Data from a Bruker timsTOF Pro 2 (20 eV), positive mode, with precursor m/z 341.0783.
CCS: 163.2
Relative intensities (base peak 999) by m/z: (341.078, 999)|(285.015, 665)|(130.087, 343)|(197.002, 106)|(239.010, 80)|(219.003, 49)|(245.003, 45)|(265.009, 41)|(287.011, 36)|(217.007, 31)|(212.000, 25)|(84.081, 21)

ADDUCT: [M+H]+
FORMULA: C12H15F3N2O4S
SMILES: C(=O)(O)CN(C(C)CC)S(=O)(=O)c1cccnc1C(F)(F)F
